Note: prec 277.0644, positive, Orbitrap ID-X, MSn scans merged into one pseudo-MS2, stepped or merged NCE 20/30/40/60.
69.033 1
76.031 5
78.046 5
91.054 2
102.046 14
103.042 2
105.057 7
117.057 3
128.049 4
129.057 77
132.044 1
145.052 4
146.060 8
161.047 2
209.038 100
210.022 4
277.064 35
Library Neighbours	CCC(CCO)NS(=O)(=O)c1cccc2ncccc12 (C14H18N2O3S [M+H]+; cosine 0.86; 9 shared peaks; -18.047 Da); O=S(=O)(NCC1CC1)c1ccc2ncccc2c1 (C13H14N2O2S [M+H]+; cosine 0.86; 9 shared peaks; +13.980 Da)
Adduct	[M+H]+
Formula	C13H12N2O3S
Fragments	209.038 C9H9N2O2S+; 129.057 C9H7N+; 128.049 C9H6N+
Smiles	O=C(NS(=O)(=O)c1cccc2ncccc12)C1CC1
